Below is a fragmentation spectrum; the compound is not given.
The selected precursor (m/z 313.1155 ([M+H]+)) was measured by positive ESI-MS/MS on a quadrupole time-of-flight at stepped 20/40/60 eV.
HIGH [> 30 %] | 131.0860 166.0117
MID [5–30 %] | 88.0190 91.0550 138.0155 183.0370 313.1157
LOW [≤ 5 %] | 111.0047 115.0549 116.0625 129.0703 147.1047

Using [M+H]+, the arithmetic 313.1155 - 1.0073 gives 312.1082 Da for M.
formula_candidates=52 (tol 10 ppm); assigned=C18H14F2N2O; error=+2.6 ppm; rdbe=12
Fragment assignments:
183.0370 C8H5F2N2O+, loss of C10H10
166.0117 C8H2F2NO+, loss of C10H13N
138.0155 C7H2F2N+, loss of C11H13NO
131.0860 C10H11+, loss of C8H4F2N2O
129.0703 C10H9+, loss of C8H6F2N2O
116.0625 C9H8+, loss of C9H7F2N2O
Rough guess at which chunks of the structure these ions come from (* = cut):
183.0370 *NC(=O)c1c(F)cc(C#N)cc1F
166.0117 *C(=O)c1c(F)cc(C#N)cc1F
138.0155 *c1c(F)cc(C#N)cc1F
131.0860 *C1(Cc2ccccc2)CC1
Taken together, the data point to N#Cc1cc(F)c(C(=O)NC2(Cc3ccccc3)CC2)c(F)c1 (C18H14F2N2O).
